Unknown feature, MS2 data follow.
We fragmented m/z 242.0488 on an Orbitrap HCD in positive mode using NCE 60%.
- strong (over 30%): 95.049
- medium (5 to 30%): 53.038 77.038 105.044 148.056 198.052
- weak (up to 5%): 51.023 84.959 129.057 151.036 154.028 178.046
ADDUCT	[M+H]+
FORMULA	C10H11NO4S
RDBE	6
GROUPS	carboxylic acid; sulfonamide; benzene ring
SMILES	O=C(O)C1CCN1S(=O)(=O)c1ccccc1
